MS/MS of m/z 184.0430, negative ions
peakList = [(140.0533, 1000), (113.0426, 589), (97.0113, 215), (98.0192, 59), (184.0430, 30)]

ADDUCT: [M-H]-
CANDIDATE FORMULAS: C5H9F2NO4 (+1.7 ppm), C8H11NO2S (-4.2 ppm)
FORMULA: C8H11NO2S
NEUTRAL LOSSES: CO2 (carbon dioxide) to 140.0533
SMILES: s1cnc(C(C)(C)C)c1C(=O)O
INSTRUMENT: Orbitrap ID-X
COLLISION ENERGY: stepped or merged NCE 15/20/60
